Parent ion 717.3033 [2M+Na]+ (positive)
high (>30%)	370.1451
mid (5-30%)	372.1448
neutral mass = 347.1555
formula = C19H25NO3S
rdbe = 8
instrument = Bruker timsTOF Pro 2
collision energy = stepped 20/40/60 eV
ccs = 259.7
